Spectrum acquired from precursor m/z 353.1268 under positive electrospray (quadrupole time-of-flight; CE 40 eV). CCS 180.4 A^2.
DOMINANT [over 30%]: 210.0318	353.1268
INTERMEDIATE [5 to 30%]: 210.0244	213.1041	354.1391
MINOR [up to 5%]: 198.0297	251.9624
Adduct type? [M+Na]+
Write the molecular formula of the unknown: C13H22N4O4S
What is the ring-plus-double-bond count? 5
Resolved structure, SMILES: Cc1nc(S(=O)(=O)NCCC(=O)N2CCOCC2C)cn1C
Which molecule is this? 1,2-dimethyl-N-[3-(3-methylmorpholin-4-yl)-3-oxopropyl]-1H-imidazole-4-sulfonamide
